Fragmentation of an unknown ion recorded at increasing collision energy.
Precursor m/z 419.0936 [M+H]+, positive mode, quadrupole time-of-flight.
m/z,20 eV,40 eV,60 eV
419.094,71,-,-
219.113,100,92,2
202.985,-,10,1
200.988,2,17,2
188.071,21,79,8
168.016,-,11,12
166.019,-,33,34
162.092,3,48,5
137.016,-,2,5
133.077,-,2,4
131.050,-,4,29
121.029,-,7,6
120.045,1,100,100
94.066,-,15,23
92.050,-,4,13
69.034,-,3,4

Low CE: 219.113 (C12H15N2O2+) most intense. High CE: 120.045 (C7H6NO+) most intense.
{"formula": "C21H20Cl2N2O3", "smiles": "CN(C(=O)c1ccc(NC(=O)C2CC2)cc1)C1c2cc(Cl)cc(Cl)c2CC1O"}
